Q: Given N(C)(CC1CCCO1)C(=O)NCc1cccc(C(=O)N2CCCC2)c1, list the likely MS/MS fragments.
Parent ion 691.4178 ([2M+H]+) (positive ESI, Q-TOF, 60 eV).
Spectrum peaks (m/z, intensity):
ABUNDANT, over 30% at m/z 116.107 [C6H14NO+].
LESS ABUNDANT, 5 to 30% at m/z 85.065 [C5H9O+],142.086 [C7H12NO2+],231.115 [C13H15N2O2+].
LOW ABUNDANCE, up to 5% at m/z 98.096 [C6H12N+],114.092 [C6H12NO+].
Collision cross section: 263.4
